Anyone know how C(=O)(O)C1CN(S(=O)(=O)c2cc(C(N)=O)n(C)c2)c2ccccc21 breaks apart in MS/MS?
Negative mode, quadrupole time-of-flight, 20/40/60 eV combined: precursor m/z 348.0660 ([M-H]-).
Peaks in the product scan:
peaks = [
    (116.0511, 6),
    (123.0569, 17),
    (144.0129, 9),
    (187.0187, 22),
    (261.0706, 9),
    (304.0768, 100),
    (348.0663, 8)
]
